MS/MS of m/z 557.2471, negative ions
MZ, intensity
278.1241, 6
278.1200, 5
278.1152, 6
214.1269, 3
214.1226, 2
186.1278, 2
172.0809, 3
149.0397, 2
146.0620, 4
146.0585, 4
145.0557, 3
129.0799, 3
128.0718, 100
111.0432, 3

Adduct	[2M-H]-
Formula	C15H18FNO3
Rdbe	7
Smiles	C(=O)(CCc1ccccc1F)NC1(C(=O)O)CCCC1
Instrument	Bruker timsTOF Pro 2
Collision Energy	60 eV
Ccs	231.7
